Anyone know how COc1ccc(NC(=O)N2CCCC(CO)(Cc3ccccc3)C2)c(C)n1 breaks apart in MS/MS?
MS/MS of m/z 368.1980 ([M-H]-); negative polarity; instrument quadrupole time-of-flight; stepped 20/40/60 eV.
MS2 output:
Dominant, over 30%:
148.028 [C7H4N2O2-], 368.199 [C21H26N3O3-]
Intermediate, 5 to 30%:
112.077 [C6H10NO-], 122.049 [C6H6N2O-], 149.036 [C7H5N2O2-], 163.052 [C8H7N2O2-], 202.124 [C13H16NO-], 204.140 [C13H18NO-]
